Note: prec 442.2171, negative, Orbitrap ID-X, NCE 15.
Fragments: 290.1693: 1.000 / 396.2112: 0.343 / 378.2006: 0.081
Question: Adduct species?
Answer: [M+HCOO]-
Question: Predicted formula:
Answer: C23H31N3OS
Question: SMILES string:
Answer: S=C(NC1CCCCC1N(C)C)NC(c1ccccc1)C(O)c1ccccc1
